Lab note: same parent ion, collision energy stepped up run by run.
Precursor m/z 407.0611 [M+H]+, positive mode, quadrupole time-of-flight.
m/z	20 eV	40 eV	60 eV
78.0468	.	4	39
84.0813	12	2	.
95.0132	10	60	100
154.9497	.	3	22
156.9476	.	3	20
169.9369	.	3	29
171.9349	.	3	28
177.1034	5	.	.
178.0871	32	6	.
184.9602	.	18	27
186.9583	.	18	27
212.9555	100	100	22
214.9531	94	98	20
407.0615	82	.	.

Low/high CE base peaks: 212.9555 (C8H6BrO2+) / 95.0132 (C5H3O2+).
Which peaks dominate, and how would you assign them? 212.9555 C8H6BrO2+; 184.9602 C7H6BrO+; 178.0871 C10H12NO2+; 169.9369 C6H3BrO+; 154.9497 C6H4Br+; 95.0132 C5H3O2+; 84.0813 C5H10N+; 78.0468 C6H6+
Which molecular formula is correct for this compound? C18H19BrN2O4
Annotation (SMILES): COc1ccc(Br)c(C(=O)NC2CCN(C(=O)c3ccoc3)CC2)c1
